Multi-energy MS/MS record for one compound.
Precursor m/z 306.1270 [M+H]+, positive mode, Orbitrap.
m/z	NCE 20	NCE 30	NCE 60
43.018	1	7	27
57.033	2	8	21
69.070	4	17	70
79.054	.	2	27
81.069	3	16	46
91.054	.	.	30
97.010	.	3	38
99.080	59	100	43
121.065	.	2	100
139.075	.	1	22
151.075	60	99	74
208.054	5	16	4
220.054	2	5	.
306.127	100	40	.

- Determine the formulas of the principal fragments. 208.054 C9H10N3OS+; 99.080 C6H11O+; 97.010 C5H5S+; 81.069 C6H9+; 79.054 C6H7+; 69.070 C5H9+; 57.033 C3H5O+; 43.018 C2H3O+
- Formula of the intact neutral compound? C15H19N3O2S
- Output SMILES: O=C(Cc1cccs1)Nc1cnn(CC2CCOCC2)c1
